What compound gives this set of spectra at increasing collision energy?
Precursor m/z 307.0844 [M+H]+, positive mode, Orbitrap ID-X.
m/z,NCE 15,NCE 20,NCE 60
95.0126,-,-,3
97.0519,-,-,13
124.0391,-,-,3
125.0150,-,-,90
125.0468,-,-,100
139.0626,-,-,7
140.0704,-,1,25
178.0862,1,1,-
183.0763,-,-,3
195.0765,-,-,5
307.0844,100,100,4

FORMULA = C15H15ClN2O3
SMILES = COc1cn(C)c(C(=O)NCc2ccc(Cl)cc2)cc1=O
